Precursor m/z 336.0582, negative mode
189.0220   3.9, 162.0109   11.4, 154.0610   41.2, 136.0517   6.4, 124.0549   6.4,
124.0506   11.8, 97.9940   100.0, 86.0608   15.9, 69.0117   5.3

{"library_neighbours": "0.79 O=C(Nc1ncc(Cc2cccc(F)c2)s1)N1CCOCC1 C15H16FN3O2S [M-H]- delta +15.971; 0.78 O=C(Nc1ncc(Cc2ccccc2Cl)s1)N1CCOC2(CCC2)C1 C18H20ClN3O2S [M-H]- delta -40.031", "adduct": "[M-H]-", "neutral_mass": "337.0652", "candidate_formulas": "C15H16ClN3O2S (+0.9 ppm), C12H20Cl2F3NS (+2.7 ppm), C8H19Cl2FN5O2P (+5.1 ppm), C7H15Cl2F2N7O2 (+6.7 ppm), C8H16ClF3N5O2P (-8.2 ppm); 95 CHNOPSFCl formulas within 10 ppm", "formula": "C15H16ClN3O2S", "smiles": "O=C(Nc1ncc(Cc2ccccc2Cl)s1)N1CCOCC1", "instrument": "Bruker timsTOF Pro 2", "collision_energy": "60 eV", "ccs": "185.0"}
